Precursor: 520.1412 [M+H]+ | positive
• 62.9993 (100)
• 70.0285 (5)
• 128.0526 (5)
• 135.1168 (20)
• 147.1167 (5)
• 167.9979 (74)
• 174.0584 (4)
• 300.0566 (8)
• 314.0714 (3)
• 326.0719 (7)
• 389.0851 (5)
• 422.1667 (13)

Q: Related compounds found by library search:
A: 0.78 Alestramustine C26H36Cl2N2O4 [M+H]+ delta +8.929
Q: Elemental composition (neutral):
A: C23H32Cl2NO6P
Q: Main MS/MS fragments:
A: 422.1667 C23H30Cl2NO2+, 167.9979 C5H8Cl2NO+, 147.1167 C11H15+, 135.1168 C10H15+, 62.9993 CH4OP+
Q: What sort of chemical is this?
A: Steroids and steroid derivatives / Estrane steroids
Q: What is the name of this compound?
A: Estramustine phosphate
Q: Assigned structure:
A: CC12CCC3c4ccc(OC(=O)N(CCCl)CCCl)cc4CCC3C1CCC2OP(=O)(O)O
Q: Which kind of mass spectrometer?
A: Orbitrap ID-X
Q: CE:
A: merged NCE 20/30/60
